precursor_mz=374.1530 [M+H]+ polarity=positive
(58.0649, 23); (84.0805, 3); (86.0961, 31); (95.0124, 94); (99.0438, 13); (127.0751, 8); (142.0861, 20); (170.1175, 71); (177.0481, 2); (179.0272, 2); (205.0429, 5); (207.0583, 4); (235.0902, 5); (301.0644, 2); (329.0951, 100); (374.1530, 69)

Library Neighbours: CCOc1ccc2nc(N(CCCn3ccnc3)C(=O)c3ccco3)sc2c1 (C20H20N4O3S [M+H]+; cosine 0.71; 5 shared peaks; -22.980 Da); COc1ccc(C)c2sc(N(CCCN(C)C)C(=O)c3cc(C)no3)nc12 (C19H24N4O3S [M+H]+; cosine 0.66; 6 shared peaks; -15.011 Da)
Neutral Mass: 373.1460
Candidate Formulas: C19H23N3O3S (-0.8 ppm), C11H27N5O5S2 (+1.0 ppm), C14H30Cl2N3O2P (+1.2 ppm), C21H24ClNO3 (+3.4 ppm), C11H22ClF2N7O3 (+4.4 ppm); 40 CHNOPSFCl formulas within 5 ppm
Formula: C19H23N3O3S
Fragments: 329.0951 C17H17N2O3S+; 235.0902 C12H15N2OS+; 95.0124 C5H3O2+; 86.0961 C5H12N+; 58.0649 C3H8N+
Diagnostic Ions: 58.0649 = dimethyliminium
Smiles: CCOc1cccc2sc(N(CCCN(C)C)C(=O)c3ccco3)nc12
Instrument: Orbitrap ID-X
Collision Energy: stepped or merged NCE 20/30/60
